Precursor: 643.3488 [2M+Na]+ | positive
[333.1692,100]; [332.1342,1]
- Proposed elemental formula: C18H22N4O
- Which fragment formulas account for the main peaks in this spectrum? 333.1692 C18H22N4NaO+
- MS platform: Bruker timsTOF Pro 2
- CE: 20 eV
- CCS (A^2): 248.9
